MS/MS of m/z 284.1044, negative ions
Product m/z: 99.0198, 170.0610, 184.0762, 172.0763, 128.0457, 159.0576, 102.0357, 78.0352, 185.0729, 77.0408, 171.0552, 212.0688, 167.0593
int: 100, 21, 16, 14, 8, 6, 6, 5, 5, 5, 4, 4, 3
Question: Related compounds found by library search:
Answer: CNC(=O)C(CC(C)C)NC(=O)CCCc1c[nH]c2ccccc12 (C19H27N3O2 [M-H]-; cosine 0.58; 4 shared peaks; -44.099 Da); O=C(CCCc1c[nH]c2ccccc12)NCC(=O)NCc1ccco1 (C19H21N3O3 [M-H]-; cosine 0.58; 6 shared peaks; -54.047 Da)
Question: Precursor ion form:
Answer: [M-H]-
Question: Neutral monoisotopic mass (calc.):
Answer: 285.1113
Question: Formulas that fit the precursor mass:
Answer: C15H15N3O3 (+1.2 ppm), C10H16ClN7O (+4.2 ppm), C9H16N7O2P (+4.8 ppm), C9H17F2N3O5 (-6.8 ppm); 30 CHNOPSFCl formulas within 10 ppm
Question: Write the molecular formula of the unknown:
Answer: C15H15N3O3
Question: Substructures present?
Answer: amide; urea; benzene ring; furan
Question: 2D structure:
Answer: O=C1NCC(C(=O)NC(c2ccccc2)c2ccco2)N1
Question: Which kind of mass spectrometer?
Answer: Bruker timsTOF Pro 2
Question: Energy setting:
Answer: 40 eV
Question: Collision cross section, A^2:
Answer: 169.3
